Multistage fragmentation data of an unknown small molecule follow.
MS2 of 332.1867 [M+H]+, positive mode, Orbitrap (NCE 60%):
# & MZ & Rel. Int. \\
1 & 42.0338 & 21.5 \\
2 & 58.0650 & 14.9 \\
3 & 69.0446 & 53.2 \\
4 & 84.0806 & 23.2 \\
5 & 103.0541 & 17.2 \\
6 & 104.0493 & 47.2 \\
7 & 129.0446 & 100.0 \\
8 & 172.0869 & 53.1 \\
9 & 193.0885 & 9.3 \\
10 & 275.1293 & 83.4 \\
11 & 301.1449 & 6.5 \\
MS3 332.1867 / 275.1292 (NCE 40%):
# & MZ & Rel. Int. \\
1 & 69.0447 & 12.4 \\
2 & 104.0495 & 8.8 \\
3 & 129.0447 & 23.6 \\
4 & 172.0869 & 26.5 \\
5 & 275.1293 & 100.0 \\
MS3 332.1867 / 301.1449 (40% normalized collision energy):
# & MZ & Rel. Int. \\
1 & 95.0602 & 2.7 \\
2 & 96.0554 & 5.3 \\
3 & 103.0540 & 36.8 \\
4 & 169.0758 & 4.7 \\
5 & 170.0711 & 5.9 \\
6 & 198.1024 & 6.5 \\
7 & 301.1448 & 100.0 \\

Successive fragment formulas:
C20H22N5+, minus C3H7N gives C17H15N4+
C20H22N5+, minus CH5N gives C19H17N4+
- Based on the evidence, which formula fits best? C20H21N5
- Can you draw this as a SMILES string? CN1CCN(c2nnc(-c3ccccc3)c(-c3ccccc3)n2)CC1
